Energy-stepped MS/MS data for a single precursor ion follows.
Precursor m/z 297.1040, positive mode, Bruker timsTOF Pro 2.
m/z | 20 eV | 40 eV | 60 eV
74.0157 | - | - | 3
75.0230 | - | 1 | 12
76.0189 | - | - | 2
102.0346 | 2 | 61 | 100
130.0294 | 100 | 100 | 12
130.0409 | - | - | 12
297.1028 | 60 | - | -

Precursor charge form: [M+H]+. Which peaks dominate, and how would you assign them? 130.0409 C9H6O+, 75.0230 C6H3+. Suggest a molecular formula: C17H13FN2O2. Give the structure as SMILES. CC1CN(C(=O)c2cccc(C#N)c2)c2ccc(F)cc2O1.
